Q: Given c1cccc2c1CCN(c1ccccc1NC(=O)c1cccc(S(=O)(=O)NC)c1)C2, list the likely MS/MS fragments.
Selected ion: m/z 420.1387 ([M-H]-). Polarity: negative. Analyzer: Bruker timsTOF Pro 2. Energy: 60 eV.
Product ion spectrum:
286.067 (0.05) 193.079 (0.08) 133.040 (1.00) 132.036 (0.08) 132.033 (0.05) 93.997 (0.56)
Ion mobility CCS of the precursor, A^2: 204.3
